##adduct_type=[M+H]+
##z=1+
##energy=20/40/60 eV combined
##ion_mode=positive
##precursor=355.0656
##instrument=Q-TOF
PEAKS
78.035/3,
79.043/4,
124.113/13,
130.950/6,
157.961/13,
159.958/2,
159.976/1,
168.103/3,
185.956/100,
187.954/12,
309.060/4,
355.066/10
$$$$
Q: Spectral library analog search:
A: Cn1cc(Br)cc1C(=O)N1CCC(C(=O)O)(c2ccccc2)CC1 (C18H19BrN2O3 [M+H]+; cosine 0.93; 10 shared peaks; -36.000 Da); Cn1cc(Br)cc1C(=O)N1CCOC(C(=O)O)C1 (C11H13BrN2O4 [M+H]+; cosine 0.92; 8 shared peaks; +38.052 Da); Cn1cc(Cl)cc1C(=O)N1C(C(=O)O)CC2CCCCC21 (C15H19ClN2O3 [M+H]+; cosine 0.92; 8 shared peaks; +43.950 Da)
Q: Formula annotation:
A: C15H19BrN2O3
Q: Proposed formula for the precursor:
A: C15H20BrN2O3+
Q: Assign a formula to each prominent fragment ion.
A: 185.956 C6H5BrNO+; 157.961 C5H5BrN+; 124.113 C8H14N+
Q: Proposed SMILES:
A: Cn1cc(Br)cc1C(=O)N1C(C(=O)O)CC2CCCCC21
